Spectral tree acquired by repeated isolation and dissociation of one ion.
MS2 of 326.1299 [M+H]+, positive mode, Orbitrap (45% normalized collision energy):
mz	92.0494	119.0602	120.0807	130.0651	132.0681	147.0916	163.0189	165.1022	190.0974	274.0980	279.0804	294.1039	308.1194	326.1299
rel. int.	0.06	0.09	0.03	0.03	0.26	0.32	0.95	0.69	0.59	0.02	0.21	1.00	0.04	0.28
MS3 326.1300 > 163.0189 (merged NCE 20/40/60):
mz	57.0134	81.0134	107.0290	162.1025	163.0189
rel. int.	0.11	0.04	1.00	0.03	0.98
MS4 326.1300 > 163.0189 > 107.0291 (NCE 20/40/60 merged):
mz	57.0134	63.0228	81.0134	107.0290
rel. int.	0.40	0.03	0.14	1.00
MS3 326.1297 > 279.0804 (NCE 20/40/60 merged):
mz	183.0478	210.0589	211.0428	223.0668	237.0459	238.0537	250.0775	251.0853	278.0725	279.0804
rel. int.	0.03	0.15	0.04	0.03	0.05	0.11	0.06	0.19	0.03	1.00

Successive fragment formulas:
C18H17FN3O2+ -(C9H13N3)-> C9H4FO2+ -(C2O2)-> C7H4F+
- Anyone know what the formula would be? C18H16FN3O2
- In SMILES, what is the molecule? CCc1cc(C2CC2)nc(NC(=O)c2cc3cc(F)ccc3o2)n1
